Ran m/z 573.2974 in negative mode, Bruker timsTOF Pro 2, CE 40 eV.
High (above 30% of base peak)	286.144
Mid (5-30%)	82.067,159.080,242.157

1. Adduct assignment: [2M-H]-
2. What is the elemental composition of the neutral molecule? C17H21NO3
3. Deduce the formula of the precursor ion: C34H41N2O6-
4. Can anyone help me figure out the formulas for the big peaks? 286.144 C17H20NO3-, 242.157 C16H20NO-, 159.080 C11H11O-, 82.067 C5H8N-
5. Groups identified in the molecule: carboxylic acid, tertiary amine, benzene ring, furan
6. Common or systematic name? 2-cyclopropyl-2-{[(3,7-dimethyl-1-benzofuran-2-yl)methyl](methyl)amino}acetic acid
7. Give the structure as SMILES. CN(Cc1oc2c(C)cccc2c1C)C(C(=O)O)C1CC1
